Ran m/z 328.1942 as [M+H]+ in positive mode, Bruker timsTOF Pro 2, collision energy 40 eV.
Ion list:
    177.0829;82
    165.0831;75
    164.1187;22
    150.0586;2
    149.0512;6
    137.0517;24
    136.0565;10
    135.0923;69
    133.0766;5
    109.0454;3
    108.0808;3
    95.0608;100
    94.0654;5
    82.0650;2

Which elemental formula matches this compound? C18H22FN5
Compound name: 1-ethyl-4-fluoro-2-{[2-(1-methyl-1H-pyrazol-4-yl)pyrrolidin-1-yl]methyl}-1H-1,3-benzodiazole
What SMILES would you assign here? CCn1c(CN2CCCC2c2cnn(C)c2)nc2c(F)cccc21
